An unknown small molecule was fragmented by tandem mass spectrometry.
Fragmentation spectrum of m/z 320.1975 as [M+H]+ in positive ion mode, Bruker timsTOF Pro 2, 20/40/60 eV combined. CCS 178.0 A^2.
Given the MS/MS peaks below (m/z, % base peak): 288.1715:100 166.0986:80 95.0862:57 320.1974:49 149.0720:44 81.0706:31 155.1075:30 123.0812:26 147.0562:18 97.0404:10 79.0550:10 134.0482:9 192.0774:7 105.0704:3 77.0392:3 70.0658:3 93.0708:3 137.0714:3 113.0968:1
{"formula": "C17H25N3O3", "smiles": "COC1CCCC(CC(=O)N2CCCC2c2ccc(O)nn2)C1"}
